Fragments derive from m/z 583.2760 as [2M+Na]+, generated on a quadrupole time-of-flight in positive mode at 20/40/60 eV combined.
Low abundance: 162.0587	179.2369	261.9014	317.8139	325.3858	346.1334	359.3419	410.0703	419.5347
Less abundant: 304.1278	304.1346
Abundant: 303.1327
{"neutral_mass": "280.1423", "precursor_ion": "C28H40N4NaO8+", "fragments": "303.1327 C14H20N2NaO4+", "formula": "C14H20N2O4", "rdbe": "6", "groups": "carboxylic acid; amide; pyrrolidine", "smiles": "CCc1noc(CC)c1CC(=O)N1CCC(C(=O)O)C1"}
